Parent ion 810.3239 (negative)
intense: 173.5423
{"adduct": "[M+Cl]-", "neutral_mass": "775.3550", "formula": "C40H53N7O5S2", "instrument": "Orbitrap ID-X", "collision_energy": "merged NCE 20/30/60"}
